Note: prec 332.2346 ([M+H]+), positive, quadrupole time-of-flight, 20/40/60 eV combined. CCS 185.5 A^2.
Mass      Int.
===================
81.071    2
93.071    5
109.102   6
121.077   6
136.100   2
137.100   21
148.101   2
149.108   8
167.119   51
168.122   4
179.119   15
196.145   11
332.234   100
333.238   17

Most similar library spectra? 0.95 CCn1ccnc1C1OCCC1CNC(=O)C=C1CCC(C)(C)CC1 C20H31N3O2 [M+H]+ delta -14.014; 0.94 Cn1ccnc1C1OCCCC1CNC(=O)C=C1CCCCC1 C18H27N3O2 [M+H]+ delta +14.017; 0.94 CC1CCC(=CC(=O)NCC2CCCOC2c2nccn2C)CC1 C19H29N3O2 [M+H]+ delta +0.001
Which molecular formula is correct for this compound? C19H29N3O2
Write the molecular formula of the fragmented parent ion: C19H30N3O2+
Which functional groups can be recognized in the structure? amide; imidazole
Candidate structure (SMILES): CCn1ccnc1C1OCCC1CNC(=O)C=C1CCC(C)CC1
Name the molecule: N-{[(2R,3S)-2-(1-ethyl-1H-imidazol-2-yl)oxolan-3-yl]methyl}-2-(4-methylcyclohexylidene)acetamide
